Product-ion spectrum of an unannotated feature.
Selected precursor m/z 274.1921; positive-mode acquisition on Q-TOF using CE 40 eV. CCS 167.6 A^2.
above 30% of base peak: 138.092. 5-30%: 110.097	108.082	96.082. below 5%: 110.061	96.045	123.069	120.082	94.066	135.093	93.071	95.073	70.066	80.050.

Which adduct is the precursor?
[M+H]+
Elemental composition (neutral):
C16H23N3O
Identify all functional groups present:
tertiary amine, pyrrolidine
Structure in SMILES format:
Cc1nc(C(C)C)oc1CN1CCCC1c1ccc[nH]1
Common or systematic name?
4-methyl-2-(propan-2-yl)-5-{[2-(1H-pyrrol-2-yl)pyrrolidin-1-yl]methyl}-1,3-oxazole
